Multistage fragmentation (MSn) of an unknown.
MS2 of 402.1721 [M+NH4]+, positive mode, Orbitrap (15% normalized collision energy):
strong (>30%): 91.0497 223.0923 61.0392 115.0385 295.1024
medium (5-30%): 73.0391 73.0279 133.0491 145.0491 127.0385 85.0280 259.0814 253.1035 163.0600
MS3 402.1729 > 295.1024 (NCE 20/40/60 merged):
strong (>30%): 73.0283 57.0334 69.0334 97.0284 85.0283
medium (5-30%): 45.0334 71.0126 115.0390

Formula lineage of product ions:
C13H28N3O11+ -(C2H9N3O2)-> C11H19O9+
Molecular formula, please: C13H24N2O11. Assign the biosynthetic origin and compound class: Alkaloids; Pseudoalkaloids. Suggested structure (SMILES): C[N+]([O-])=NCOC1OC(COC2OCC(O)C(O)C2O)C(O)C(O)C1O. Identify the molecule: Macrozamin.
